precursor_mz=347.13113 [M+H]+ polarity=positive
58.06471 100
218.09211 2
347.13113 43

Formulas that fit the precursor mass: C11H18N6O7 (+0.5 ppm), C17H16F2N4O2 (-0.8 ppm), C9H20F2N6O4S (+1.1 ppm), C10H16F2N10S (-2.8 ppm), C13H28Cl2N2O2S (-2.9 ppm); 43 CHNOPSFCl formulas within 5 ppm. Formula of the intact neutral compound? C17H16F2N4O2. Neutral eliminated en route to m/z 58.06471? C14H9F2N3O2. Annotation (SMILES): CN(C)Cc1noc2ccc(NC(=O)Nc3c(F)cccc3F)cc12. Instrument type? Orbitrap ID-X. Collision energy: NCE 20%.
